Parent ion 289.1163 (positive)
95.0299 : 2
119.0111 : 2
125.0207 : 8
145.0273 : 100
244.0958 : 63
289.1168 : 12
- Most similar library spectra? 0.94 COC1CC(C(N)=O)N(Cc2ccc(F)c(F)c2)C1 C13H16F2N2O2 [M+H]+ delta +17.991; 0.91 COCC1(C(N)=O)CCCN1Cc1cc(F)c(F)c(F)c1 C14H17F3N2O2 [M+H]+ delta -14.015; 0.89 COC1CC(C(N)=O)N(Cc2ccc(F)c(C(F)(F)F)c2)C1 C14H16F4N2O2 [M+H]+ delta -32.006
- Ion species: [M+H]+
- Candidate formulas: C6H15F3N8S (-0.8 ppm), C13H15F3N2O2 (+1.6 ppm), C11H20F3O3P (-4.1 ppm), C6H12F4N8O (+7.0 ppm); 32 CHNOPSFCl formulas within 10 ppm
- What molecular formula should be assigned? C13H15F3N2O2
- Neutral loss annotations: CH3NO (formamide (or NH3 + CO)) to 244.0958
- Enter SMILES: CC1OCCN(Cc2cc(F)c(F)cc2F)C1C(N)=O
- Can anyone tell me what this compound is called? (2R,3S)-2-methyl-4-[(2,4,5-trifluorophenyl)methyl]morpholine-3-carboxamide
- Instrument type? Bruker timsTOF Pro 2
- Which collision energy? stepped 20/40/60 eV
- CCS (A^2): 158.1
